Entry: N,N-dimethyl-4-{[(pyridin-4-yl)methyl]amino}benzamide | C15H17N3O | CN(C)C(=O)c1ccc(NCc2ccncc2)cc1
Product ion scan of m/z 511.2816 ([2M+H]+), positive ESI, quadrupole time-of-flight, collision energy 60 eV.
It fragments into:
256.1433 103 C15H18N3O+
213.0993 41
211.0858 999 C13H11N2O+
120.0441 23 C7H6NO+
105.0562 69 C7H7N+
93.0569 52 C6H7N+
92.0485 42 C6H6N+
80.0483 64 C5H6N+
72.0456 164 C3H6NO+
CCS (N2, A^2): 221.9
